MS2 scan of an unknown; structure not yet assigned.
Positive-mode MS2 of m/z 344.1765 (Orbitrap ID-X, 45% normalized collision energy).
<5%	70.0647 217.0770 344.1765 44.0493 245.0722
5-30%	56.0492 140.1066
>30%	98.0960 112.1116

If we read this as [M+H]+, the neutral should be 344.1765 - 1.0073 = 343.1692 Da.
23 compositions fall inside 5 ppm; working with C19H22FN3O2 (-1.1 ppm; RDBE 10).
Top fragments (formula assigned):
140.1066 C8H14NO+, loss of C11H9FN2O
112.1116 C7H14N+, loss of C12H9FN2O2
98.0960 C6H12N+, loss of C13H11FN2O2
56.0492 C3H6N+, loss of C16H17FN2O2
Fragment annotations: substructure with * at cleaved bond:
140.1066 *CC(=O)N1CCC(C)CC1
98.0960 *N1CCC(C)CC1
Result: 2-{[2-(4-FLUOROPHENYL)-6-METHYLPYRIMIDIN-4-YL]OXY}-1-(4-METHYLPIPERIDIN-1-YL)ETHAN-1-ONE | C19H22FN3O2 | Cc1cc(OCC(=O)N2CCC(C)CC2)nc(-c2ccc(F)cc2)n1
